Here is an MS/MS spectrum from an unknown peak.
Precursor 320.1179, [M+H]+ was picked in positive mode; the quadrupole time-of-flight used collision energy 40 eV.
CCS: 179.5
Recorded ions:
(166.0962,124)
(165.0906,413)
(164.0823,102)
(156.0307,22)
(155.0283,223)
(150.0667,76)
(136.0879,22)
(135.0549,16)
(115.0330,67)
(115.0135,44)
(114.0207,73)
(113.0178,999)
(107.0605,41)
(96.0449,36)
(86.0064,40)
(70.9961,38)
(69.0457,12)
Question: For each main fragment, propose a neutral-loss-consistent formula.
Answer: 164.0823 C8H10N3O+, 155.0283 C6H7N2OS+, 150.0667 C7H8N3O+, 115.0330 C4H7N2S+, 113.0178 C4H5N2S+
Question: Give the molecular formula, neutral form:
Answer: C14H17N5O2S
Question: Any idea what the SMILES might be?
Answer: N(C(C)=O)c1nc(CN2CCc3nn(C)c(=O)cc3C2)cs1
Question: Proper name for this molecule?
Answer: N-[4-({2-methyl-3-oxo-2H,3H,5H,6H,7H,8H-pyrido[4,3-c]pyridazin-6-yl}methyl)-1,3-thiazol-2-yl]acetamide
